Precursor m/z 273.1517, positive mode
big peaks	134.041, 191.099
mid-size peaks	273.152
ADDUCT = [M+H]+
NEUTRAL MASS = 272.1437
CANDIDATE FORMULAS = C15H17FN4 (+2.6 ppm), C10H23F2N2O2P (-7.7 ppm), C12H23F3OS (+8.3 ppm); 13 CHNOPSFCl formulas within 10 ppm
FORMULA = C15H17FN4
PRECURSOR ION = C15H18FN4+
FRAGMENTS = 191.099 C11H12FN2+, 134.041 C8H5FN+
SMILES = Cc1cnn(CC(C)NCc2ccc(C#N)cc2F)c1
INSTRUMENT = Bruker timsTOF Pro 2
COLLISION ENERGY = 20 eV
CCS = 167.3
